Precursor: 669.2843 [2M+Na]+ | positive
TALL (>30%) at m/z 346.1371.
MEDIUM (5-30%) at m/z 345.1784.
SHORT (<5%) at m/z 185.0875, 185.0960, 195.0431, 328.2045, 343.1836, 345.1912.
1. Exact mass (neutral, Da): 323.1481
2. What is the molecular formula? C15H21N3O5
3. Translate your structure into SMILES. Cc1noc(COCC(=O)N2C(C(=O)O)CC3CCCCC32)n1
4. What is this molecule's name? 1-{2-[(3-methyl-1,2,4-oxadiazol-5-yl)methoxy]acetyl}-octahydro-1H-indole-2-carboxylic acid
5. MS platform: Bruker timsTOF Pro 2
6. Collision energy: 40 eV
7. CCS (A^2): 250.7
